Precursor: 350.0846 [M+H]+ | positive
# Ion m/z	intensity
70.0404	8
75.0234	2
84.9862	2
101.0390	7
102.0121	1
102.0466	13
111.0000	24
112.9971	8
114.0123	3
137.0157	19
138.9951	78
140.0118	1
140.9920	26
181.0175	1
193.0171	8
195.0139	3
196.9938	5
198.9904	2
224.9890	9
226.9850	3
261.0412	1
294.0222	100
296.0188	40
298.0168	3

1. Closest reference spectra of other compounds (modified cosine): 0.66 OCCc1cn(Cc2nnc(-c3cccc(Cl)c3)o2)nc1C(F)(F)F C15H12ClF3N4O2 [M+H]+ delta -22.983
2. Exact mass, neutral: 349.0764
3. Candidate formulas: C15H16ClN5OS (+2.6 ppm), C18H12FN5S (-6.9 ppm), C7H15Cl2F2N9O (+8.2 ppm); 99 CHNOPSFCl formulas within 10 ppm
4. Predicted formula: C15H16ClN5OS
5. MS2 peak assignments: 294.0222 C11H9ClN5OS+, 224.9890 C9H6ClN2OS+, 193.0171 C9H6ClN2O+, 111.0000 C6H4Cl+, 70.0404 C2H4N3+
6. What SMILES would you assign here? CC(C)(C)n1cnnc1SCc1nnc(-c2cccc(Cl)c2)o1
7. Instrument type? Bruker timsTOF Pro 2
8. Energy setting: 20/40/60 eV combined
9. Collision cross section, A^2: 185.8
